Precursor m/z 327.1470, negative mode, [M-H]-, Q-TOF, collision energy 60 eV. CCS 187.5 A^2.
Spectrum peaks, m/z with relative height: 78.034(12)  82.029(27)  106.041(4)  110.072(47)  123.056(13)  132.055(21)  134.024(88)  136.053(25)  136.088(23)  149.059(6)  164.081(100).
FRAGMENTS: 164.081 C8H10N3O-, 136.088 C7H10N3-, 136.053 C6H6N3O-, 134.024 C7H4NO2-, 132.055 C7H6N3-, 123.056 C6H7N2O-, 110.072 C5H8N3-, 82.029 C4H4NO-
FORMULA: C17H20N4O3
SMILES: n1[nH]c(C)c(NC(=O)C2CC(=O)N(c3ccc(OC)cc3)C2)c1C
